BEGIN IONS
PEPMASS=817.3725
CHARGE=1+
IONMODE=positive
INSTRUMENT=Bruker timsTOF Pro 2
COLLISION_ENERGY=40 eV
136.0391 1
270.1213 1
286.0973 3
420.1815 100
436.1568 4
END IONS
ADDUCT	[2M+Na]+
FORMULA	C21H24FN5O2
GROUPS	amide, benzene ring, pyrazole, aryl fluoride
SMILES	Cc1cc(-c2noc(CCC(=O)N(C)C3CCCc4c3cnn4C)n2)ccc1F
